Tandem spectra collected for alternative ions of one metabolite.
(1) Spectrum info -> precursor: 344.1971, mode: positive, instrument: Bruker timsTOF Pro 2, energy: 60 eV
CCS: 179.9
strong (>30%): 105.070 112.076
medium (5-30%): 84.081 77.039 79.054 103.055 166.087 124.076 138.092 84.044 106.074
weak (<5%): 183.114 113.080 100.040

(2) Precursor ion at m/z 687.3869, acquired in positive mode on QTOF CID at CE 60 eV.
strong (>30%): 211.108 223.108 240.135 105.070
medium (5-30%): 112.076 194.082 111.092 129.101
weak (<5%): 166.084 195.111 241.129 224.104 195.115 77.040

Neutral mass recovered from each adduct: 343.1898 from 344.1971 as [M+H]+, 343.1898 from 687.3869 as [2M+H]+.
FORMULA: C19H25N3O3
FRAGMENTS: from the [2M+H]+ precursor, 240.135 C11H18N3O3+; 223.108 C11H15N2O3+; 211.108 C10H15N2O3+; 112.076 C6H10NO+; 105.070 C8H9+
NAME: 1-[5-oxo-1-(1-phenylethyl)pyrrolidine-3-carbonyl]piperidine-3-carboxamide
SMILES: CC(c1ccccc1)N1CC(C(=O)N2CCCC(C(N)=O)C2)CC1=O
